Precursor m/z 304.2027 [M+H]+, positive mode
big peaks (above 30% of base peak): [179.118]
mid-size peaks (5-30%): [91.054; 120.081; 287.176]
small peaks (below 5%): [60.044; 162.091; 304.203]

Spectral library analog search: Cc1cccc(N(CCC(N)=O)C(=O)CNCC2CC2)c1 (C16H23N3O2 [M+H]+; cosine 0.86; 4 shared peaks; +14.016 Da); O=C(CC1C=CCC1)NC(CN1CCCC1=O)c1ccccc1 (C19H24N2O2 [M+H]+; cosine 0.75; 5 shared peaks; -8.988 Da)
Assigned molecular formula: C17H25N3O2
Give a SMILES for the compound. NC(=O)CCN(Cc1ccccc1)C(=O)NC1CCCCC1
Instrument: Orbitrap ID-X
Energy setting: NCE 20
